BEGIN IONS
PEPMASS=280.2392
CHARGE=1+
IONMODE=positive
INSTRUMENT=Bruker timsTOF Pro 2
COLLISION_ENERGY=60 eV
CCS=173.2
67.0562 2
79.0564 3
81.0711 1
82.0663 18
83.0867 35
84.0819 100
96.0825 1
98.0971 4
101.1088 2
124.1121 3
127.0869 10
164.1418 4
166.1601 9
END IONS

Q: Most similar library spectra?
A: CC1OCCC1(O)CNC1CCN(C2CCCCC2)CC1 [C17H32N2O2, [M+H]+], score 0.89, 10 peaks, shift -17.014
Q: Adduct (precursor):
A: [M+H]+
Q: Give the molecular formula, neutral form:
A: C16H29N3O
Q: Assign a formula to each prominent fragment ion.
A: 166.1601 C11H20N+, 127.0869 C6H11N2O+, 124.1121 C8H14N+, 98.0971 C6H12N+, 84.0819 C5H10N+, 83.0867 C6H11+, 82.0663 C5H8N+
Q: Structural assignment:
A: O=C(NCC1CC1)NC1CCN(C2CCCCC2)CC1
